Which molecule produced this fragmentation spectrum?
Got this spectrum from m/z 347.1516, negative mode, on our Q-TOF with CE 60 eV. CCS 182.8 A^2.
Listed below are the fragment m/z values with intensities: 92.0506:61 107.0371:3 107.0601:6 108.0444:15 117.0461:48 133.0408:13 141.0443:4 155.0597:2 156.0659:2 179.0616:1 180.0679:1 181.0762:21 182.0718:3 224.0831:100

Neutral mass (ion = [M-H]-): 347.1516 + 1.0073 = 348.1589 Da.
Exam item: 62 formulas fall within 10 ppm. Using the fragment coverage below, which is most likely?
C20H20N4O2 +0.7 ppm, 100%
C17H21FN4O3 -2.6 ppm, 100%
C12H24N6O4S +2.6 ppm, 100%
Tied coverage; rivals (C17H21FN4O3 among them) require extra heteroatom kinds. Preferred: C20H20N4O2, +0.7 ppm, RDBE 13.
Interpretation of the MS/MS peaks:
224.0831 C13H10N3O-, loss of C7H9NO
181.0762 C12H9N2-, loss of C8H10N2O2
117.0461 C7H5N2-, loss of C13H14N2O2
108.0444 C6H6NO-, loss of C14H13N3O
92.0506 C6H6N-, loss of C14H13N3O2
Assign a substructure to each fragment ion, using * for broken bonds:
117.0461 *CNc1ccccc1N*
108.0444 *c1ccc(C)[nH]c1=O
92.0506 *Cc1ccccn1
Our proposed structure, Cc1ccc(C(=O)Nc2ccccc2NCCc2ccccn2)c(=O)[nH]1, matches the formula C20H20N4O2.
